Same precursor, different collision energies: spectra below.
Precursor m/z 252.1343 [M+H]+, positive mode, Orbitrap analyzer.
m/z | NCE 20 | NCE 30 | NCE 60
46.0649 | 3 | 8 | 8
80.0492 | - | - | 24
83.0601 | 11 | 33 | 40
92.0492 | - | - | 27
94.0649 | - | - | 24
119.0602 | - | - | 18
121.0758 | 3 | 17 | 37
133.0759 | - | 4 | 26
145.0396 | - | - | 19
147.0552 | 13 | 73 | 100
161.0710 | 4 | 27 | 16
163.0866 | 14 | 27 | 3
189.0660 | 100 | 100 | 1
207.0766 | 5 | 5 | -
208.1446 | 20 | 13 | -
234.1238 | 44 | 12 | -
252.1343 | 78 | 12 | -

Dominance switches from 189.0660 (C10H9N2O2+) to 147.0552 (C8H7N2O+) across the collision energy range.
Which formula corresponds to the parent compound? C12H17N3O3. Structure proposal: CCN1C(=O)CCC(C(=O)O)C1c1ccnn1C.
